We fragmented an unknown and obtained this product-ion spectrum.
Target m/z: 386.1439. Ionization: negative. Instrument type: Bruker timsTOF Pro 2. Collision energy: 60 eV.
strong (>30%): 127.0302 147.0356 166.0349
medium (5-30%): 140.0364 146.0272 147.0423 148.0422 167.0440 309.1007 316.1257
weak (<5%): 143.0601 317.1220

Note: [M-H]- assumed; M = 386.1439 + 1.0073 = 387.1512 Da.
formula_candidates=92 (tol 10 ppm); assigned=C19H19F2N5O2; error=+1.3 ppm; rdbe=12
Proposed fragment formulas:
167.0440 C8H5F2N2-, loss of C11H13N3O2
166.0349 C8H4F2N2-, loss of C11H14N3O2
147.0356 C8H4FN2-, loss of C11H14FN3O2
143.0601 C9H7N2-, loss of C10H11F2N3O2
127.0302 C8H3N2-, loss of C11H15F2N3O2
Candidate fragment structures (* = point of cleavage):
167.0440 *c1ccc2[nH]c(C(F)F)nc2c1
166.0349 *c1ccc2[nH]c(C(F)F)nc2c1
Spectrum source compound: O=C(NCc1cccc(N2CCOCC2)n1)c1ccc2[nH]c(C(F)F)nc2c1, C19H19F2N5O2.
